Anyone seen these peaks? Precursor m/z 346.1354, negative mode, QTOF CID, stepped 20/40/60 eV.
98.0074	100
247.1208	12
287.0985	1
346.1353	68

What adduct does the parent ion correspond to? [M-H]-. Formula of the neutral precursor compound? C16H21N5O2S. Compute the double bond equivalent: 9. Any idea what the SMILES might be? CCOc1cc(N2CCC(NC(C)=O)(c3nc(C)cs3)C2)ncn1. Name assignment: N-[1-(6-ethoxypyrimidin-4-yl)-3-(4-methyl-1,3-thiazol-2-yl)pyrrolidin-3-yl]acetamide.
